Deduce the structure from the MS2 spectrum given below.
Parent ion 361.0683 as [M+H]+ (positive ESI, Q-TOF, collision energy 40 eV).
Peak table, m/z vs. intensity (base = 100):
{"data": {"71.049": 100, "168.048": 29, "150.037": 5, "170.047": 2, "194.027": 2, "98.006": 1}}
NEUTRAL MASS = 360.0602
PRECURSOR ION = C17H17N2O3S2+
FRAGMENTS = 168.048 C8H10NOS+, 150.037 C8H8NS+, 71.049 C4H7O+
FORMULA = C17H16N2O3S2
RDBE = 11
GROUPS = benzene ring; thiazole
NAME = 2-(oxolan-2-yl)-4-{[4-(1,3-thiazol-2-yloxy)phenoxy]methyl}-1,3-thiazole
SMILES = c1csc(Oc2ccc(OCc3csc(C4CCCO4)n3)cc2)n1
